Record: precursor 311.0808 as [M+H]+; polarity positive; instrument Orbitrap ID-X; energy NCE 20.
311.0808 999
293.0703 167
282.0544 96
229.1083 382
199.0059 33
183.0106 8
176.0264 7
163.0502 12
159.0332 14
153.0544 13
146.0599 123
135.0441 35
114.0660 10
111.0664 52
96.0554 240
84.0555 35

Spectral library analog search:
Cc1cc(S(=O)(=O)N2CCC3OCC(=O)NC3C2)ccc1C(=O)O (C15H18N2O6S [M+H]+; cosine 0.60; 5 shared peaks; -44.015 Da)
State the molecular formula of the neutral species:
C12H14N4O4S
functional_groups:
carboxylic acid, sulfonamide, benzene ring
So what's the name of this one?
2-methyl-4-{[(4-methyl-4H-1,2,4-triazol-3-yl)methyl]sulfamoyl}benzoic acid
Which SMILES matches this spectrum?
Cc1cc(S(=O)(=O)NCc2nncn2C)ccc1C(=O)O
